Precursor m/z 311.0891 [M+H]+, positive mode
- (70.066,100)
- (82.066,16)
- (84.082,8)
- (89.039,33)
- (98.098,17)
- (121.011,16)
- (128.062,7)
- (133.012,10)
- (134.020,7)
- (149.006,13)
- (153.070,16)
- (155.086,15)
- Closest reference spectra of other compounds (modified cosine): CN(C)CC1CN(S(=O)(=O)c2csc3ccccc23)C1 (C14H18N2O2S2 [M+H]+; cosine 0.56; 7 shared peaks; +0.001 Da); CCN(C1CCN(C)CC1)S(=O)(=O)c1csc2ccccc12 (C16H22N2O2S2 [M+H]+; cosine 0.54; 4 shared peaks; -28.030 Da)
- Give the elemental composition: C14H18N2O2S2
- What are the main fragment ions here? 133.012 C8H5S+; 98.098 C6H12N+; 84.082 C5H10N+; 82.066 C5H8N+; 70.066 C4H8N+
- m/z 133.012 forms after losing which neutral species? C6H14N2O2S
- Structural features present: tertiary amine; sulfonamide; benzene ring; thiophene
- Annotation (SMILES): CN(C)C1(CNS(=O)(=O)c2csc3ccccc23)CC1
- Instrument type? Bruker timsTOF Pro 2
- Energy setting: 60 eV
